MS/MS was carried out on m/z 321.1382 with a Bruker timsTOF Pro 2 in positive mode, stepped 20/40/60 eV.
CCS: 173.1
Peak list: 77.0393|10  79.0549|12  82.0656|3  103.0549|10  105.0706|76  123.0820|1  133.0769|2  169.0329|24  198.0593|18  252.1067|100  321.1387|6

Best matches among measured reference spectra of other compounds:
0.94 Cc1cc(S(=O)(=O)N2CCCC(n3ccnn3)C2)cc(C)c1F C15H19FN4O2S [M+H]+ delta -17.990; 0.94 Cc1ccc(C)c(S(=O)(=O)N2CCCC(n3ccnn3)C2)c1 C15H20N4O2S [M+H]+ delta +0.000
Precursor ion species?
[M+H]+
Neutral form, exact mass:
320.1307
Which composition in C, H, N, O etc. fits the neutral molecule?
C15H20N4O2S
Give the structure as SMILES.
S(=O)(=O)(c1ccc(C)cc1C)N1CCCC(n2ccnn2)C1
